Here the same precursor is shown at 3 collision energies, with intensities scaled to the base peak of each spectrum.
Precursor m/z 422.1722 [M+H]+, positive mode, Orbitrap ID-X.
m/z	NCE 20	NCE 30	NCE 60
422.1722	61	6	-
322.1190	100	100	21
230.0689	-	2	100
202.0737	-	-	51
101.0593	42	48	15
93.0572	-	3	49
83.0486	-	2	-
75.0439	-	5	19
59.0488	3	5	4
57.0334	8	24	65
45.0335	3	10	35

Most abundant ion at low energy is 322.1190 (C18H16N3O3+); at high energy it is 230.0689 (C12H10N2O3+).
{"fragments": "322.1190 C18H16N3O3+, 230.0689 C12H10N2O3+, 202.0737 C11H10N2O2+, 101.0593 C5H9O2+, 93.0572 C6H7N+, 75.0439 C3H7O2+, 57.0334 C3H5O+, 45.0335 C2H5O+", "formula": "C23H23N3O5", "name": "GPR84 antagonist 8", "smiles": "O=c1nc(OCC2COCCO2)cc2n1CCc1cc(OCc3ccccn3)ccc1-2"}
